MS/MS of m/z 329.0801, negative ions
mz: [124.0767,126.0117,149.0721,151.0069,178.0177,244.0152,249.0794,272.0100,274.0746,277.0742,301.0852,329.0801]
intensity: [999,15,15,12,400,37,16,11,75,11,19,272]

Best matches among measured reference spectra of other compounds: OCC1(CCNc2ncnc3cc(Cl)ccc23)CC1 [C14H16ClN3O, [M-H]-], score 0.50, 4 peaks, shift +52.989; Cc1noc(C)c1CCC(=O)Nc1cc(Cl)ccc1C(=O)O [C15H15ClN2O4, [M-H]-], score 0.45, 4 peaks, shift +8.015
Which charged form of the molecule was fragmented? [M-H]-
Anyone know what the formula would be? C16H15ClN4O2
What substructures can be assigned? ketone; aniline nitrogen; nitrile; benzene ring; aryl chloride
In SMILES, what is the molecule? CC(C)(C)c1cc(C(=O)C(C#N)=NNc2cccc(Cl)c2)no1
So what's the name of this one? ESI-09
Instrument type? Orbitrap ID-X
Collision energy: 20% (normalized)
